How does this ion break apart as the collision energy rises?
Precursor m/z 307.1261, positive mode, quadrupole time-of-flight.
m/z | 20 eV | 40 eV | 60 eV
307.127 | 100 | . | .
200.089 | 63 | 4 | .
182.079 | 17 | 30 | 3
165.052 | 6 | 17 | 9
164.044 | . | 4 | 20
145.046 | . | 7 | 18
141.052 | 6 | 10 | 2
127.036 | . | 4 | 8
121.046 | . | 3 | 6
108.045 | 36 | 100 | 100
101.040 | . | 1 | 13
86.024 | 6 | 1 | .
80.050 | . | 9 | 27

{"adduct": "[M+H]+", "fragments": "200.089 C10H12F2NO+; 182.079 C10H10F2N+; 165.052 C10H7F2+; 164.044 C10H6F2+; 80.050 C5H6N+", "formula": "C16H16F2N2O2", "smiles": "Cc1cc[nH]c1C(=O)N1CC(O)CC1c1cc(F)ccc1F"}
